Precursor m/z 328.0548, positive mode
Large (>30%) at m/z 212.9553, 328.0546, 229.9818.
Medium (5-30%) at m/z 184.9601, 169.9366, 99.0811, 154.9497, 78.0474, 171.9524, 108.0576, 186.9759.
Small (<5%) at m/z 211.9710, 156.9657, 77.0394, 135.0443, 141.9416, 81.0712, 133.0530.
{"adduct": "[M+H]+", "formula": "C14H18BrNO3", "smiles": "c1(OC)ccc(Br)c(C(=O)NC2(C)CCCOC2)c1", "instrument": "Bruker timsTOF Pro 2", "collision_energy": "20/40/60 eV combined", "ccs": "162.0"}
